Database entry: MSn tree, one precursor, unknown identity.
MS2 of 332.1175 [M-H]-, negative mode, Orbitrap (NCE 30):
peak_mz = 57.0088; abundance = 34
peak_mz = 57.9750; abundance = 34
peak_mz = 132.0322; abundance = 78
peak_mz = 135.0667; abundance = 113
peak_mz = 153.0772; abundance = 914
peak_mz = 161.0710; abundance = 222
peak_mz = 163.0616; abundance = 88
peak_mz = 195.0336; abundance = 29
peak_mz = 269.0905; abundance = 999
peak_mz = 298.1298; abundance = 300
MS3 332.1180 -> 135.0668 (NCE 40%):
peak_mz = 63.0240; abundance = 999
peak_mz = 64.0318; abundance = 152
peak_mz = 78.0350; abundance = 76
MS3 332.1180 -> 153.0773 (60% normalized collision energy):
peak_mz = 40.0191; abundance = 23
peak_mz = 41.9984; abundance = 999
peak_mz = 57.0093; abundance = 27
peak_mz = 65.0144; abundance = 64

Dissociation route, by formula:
C15H18N5O2S- -(C9H11NO2S)-> C6H7N4-
C15H18N5O2S- -(C9H9NOS)-> C6H9N4O-
Q: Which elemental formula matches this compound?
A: C15H19N5O2S
Q: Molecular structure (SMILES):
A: CCOc1ccc(NC(=S)NNC(=O)c2cc(C)n(C)n2)cc1
Q: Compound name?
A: 2-[(1,5-dimethyl-1H-pyrazol-3-yl)carbonyl]-N-(4-ethoxyphenyl)hydrazinecarbothioamide
